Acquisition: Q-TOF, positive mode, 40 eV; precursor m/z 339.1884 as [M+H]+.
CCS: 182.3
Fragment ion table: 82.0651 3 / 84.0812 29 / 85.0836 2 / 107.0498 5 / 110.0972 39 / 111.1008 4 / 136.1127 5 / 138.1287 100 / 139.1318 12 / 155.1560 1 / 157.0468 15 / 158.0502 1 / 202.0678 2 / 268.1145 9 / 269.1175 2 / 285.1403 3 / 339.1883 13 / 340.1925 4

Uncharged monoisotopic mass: 338.1806. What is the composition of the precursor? C18H25F2N2O2+. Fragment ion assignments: 285.1403 C17H18FN2O+; 268.1145 C14H16F2NO2+; 157.0468 C8H7F2O+; 138.1287 C9H16N+; 110.0972 C7H12N+; 84.0812 C5H10N+. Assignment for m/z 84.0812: C5H10N+. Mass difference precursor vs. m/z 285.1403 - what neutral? CH7FO. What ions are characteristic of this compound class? 84.0812 = tetrahydropyridinium (piperidine type). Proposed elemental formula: C18H24F2N2O2. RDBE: 7. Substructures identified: amide; tertiary amine; benzene ring; piperidine. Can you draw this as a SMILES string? C1CCC1N1CCC(NC(=O)Cc2ccc(OC(F)F)cc2)CC1.
